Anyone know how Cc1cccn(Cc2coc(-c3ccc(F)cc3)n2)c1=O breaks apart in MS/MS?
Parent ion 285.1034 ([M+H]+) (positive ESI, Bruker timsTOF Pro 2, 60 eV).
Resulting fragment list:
#MZ	RA	label
74.016	0.04
75.023	0.16	C6H3+
95.030	0.10	C6H4F+
101.039	1.00
121.046	0.75
129.046	0.09
148.057	0.03	C9H7FN+
Collision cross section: 161.9
